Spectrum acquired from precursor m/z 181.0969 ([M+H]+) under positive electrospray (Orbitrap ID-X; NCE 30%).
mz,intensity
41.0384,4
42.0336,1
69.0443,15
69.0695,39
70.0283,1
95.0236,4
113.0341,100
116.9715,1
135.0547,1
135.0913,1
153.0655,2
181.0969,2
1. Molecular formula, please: C9H12N2O2
2. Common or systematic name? 1-cyclopentyl-1H-pyrazole-4-carboxylic acid
3. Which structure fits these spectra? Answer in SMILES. O=C(O)c1cnn(C2CCCC2)c1
